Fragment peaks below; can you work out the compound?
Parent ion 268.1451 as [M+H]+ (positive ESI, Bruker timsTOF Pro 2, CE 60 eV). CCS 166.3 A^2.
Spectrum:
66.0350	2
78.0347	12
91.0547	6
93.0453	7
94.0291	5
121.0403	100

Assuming [M+H]+, what neutral mass results? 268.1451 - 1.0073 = 267.1378 Da.
Against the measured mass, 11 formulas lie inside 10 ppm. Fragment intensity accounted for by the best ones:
C13H18FN3O2 -1.8 ppm, 100%
C16H17N3O +2.5 ppm, 100%
C14H22NO2P -3.7 ppm, 100%
C15H22ClNO -4.4 ppm, 100%
Equal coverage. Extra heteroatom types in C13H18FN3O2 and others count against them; C16H17N3O stands (+2.5 ppm, RDBE 10).
Subformula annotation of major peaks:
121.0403 C6H5N2O+, loss of C10H13N
94.0291 C5H4NO+, loss of C11H14N2
93.0453 C5H5N2+, loss of C11H13NO
91.0547 C7H7+, loss of C9H11N3O; benzyl/tropylium
78.0347 C5H4N+, loss of C11H14N2O
Likely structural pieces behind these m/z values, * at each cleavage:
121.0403 *C(=O)Nc1cccnc1
94.0291 *C(=O)N1CC(C)C1*
93.0453 *Nc1cccnc1
91.0547 *C(*)c1ccccc1
Pretty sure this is CC1CN(C(=O)Nc2cccnc2)C1c1ccccc1 - formula checks out as C16H17N3O.
